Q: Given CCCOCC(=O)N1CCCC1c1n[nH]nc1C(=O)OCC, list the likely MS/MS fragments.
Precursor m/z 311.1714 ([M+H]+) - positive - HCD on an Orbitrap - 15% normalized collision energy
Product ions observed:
less abundant [5-30%]: 167.0817 [C8H11N2O2+] / 170.1178 [C9H16NO2+] / 195.1130 / 223.1192 [C10H15N4O2+] / 237.1345 [C11H17N4O2+] / 265.1296 [C12H17N4O3+] / 283.1659 | abundant [>30%]: 311.1718 [C14H23N4O4+]
